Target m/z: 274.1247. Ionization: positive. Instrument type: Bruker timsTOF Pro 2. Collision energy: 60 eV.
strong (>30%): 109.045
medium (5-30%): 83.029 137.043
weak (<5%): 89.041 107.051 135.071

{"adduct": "[M+H-H2O]+", "formula": "C16H18FNO3", "smiles": "c1(F)ccc(C(=O)N2CCC3(CC2)CC3C(=O)O)c(C)c1"}
